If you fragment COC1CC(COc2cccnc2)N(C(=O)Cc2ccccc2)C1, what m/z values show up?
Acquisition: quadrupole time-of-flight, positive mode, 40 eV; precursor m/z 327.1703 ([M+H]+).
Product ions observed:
strong (>30%): 232.135 [C14H18NO2+]
medium (5-30%): 82.065 [C5H8N+] 114.092 [C6H12NO+] 91.055 [C7H7+]
